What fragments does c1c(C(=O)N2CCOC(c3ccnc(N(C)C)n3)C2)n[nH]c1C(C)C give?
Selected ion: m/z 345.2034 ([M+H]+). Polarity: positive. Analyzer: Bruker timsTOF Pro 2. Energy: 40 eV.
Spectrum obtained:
122.0475/23
136.0874/347
137.0712/999
138.1031/120
166.0978/121
180.1134/396
209.1404/141
274.1672/57
CCS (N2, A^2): 180.3
